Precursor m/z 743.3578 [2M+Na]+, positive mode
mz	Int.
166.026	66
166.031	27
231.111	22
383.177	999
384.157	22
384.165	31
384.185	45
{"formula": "C23H24N2O2", "precursor_ion": "C46H48N4NaO4+", "smiles": "CCCN(C(=O)c1cc2ccccc2c(=O)[nH]1)C1CCc2ccccc2C1", "instrument": "Bruker timsTOF Pro 2", "collision_energy": "60 eV", "ccs": "262.6"}
